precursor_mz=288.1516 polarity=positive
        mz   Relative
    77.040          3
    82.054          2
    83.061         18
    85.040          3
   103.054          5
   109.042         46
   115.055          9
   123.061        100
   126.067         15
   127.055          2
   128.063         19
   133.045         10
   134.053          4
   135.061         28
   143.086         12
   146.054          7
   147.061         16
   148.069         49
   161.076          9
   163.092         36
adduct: [M+H]+
formula: C16H18FN3O
smiles: Cc1cc(C(NC(=O)c2cn[nH]c2C)C2CC2)ccc1F
instrument: Bruker timsTOF Pro 2
collision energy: 40 eV
ccs: 181.4
